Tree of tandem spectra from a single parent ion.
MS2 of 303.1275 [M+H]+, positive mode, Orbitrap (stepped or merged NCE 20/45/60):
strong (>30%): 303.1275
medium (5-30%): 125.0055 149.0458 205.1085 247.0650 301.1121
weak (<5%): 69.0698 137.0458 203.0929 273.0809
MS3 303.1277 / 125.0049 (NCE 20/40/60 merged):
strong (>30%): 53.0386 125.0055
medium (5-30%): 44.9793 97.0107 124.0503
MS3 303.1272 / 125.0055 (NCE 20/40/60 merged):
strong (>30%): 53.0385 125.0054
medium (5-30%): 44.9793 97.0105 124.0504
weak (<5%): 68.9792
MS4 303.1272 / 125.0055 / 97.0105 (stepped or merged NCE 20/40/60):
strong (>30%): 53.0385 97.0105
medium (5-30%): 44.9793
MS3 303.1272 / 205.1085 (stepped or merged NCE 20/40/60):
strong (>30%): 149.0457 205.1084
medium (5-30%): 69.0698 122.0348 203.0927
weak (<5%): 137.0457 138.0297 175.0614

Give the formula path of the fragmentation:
C15H19N4OS+, minus C9H14N4 gives C6H5OS+, minus CO gives C5H5S+
C15H19N4OS+, minus C5H6S gives C10H13N4O+
FORMULA: C15H18N4OS
SMILES: c1(NC(=O)c2sccc2C)cnc(N2CCCCC2)nc1
NAME: 3-METHYL-N-[2-(PIPERIDIN-1-YL)PYRIMIDIN-5-YL]THIOPHENE-2-CARBOXAMIDE
